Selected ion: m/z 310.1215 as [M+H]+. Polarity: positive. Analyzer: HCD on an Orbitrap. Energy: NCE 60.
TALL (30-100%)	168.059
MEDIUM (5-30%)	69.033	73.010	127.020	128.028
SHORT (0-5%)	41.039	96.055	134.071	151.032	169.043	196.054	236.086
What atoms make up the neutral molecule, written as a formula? C14H19N3O3S
Structural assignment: CCOC(=O)C(CC)Sc1ccc(NC(=O)C2CC2)nn1
